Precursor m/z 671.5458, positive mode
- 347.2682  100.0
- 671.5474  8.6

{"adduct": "[2M+Na]+", "formula": "C19H36N2O2", "precursor_ion": "C38H72N4NaO4+", "instrument": "Bruker timsTOF Pro 2", "collision_energy": "20 eV", "ccs": "274.9"}
